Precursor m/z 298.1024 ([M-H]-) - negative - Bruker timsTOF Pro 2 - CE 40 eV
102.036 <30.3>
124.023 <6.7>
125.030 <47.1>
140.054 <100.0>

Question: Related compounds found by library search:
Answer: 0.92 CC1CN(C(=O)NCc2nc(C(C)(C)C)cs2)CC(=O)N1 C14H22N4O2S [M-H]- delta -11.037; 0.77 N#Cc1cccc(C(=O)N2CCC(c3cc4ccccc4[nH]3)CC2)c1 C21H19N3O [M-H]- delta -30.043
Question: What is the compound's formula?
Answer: C16H17N3OS
Question: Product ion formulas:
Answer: 140.054 C7H10NS-; 125.030 C6H7NS-; 102.036 C7H4N-
Question: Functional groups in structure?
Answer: amide, nitrile, benzene ring, thiazole
Question: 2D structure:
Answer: c1(C#N)ccc(C(=O)NCc2nc(C(C)(C)C)cs2)cc1
Question: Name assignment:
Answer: N-[(4-tert-butyl-1,3-thiazol-2-yl)methyl]-4-cyanobenzamide
